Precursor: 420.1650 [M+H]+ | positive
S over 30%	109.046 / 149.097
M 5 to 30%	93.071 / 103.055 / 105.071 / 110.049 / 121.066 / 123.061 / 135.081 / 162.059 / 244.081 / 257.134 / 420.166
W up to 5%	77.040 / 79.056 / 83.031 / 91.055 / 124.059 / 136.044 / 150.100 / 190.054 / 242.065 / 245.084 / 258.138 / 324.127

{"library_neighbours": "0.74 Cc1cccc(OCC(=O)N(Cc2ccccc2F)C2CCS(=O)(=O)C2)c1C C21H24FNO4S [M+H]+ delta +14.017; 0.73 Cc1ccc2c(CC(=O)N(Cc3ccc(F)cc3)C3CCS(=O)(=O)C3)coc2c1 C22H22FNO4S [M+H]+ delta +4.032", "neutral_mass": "419.1567", "candidate_formulas": "C23H22FN5S (-0.6 ppm), C22H26FNO4S (+2.5 ppm), C19H24F3NO6 (+5.1 ppm); 140 CHNOPSFCl formulas within 10 ppm", "formula": "C22H26FNO4S", "diagnostic_ions": "109.046 = fluorobenzyl", "groups": "amide; sulfone; benzene ring; aryl fluoride", "name": "N-(1,1-dioxo-1lambda6-thiolan-3-yl)-2-(4-ethylphenoxy)-N-[(2-fluorophenyl)methyl]propanamide", "smiles": "CCc1ccc(OC(C)C(=O)N(Cc2ccccc2F)C2CCS(=O)(=O)C2)cc1", "instrument": "Bruker timsTOF Pro 2", "collision_energy": "stepped 20/40/60 eV", "ccs": "198.4"}
